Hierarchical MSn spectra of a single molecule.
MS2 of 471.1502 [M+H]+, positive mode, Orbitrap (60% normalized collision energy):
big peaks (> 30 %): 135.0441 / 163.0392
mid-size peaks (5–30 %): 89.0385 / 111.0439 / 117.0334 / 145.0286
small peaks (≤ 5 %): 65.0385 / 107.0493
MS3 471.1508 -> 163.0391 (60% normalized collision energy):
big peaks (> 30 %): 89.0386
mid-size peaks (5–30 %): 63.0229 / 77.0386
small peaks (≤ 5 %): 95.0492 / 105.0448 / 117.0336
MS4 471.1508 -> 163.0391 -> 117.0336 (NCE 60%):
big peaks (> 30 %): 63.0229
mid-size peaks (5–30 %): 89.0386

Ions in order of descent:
C21H27O12+ -(C12H20O9)-> C9H7O3+ -(CH2O2)-> C8H5O+
Q: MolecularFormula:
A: C21H26O12
Q: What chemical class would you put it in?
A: Cinnamic acids and derivatives / Hydroxycinnamic acids and derivatives
Q: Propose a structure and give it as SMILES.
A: c1cc(O)c(O)cc1C=CC(=O)OC1C(O)C=CC(OC2OC(CO)C(O)C(O)C2O)C1O
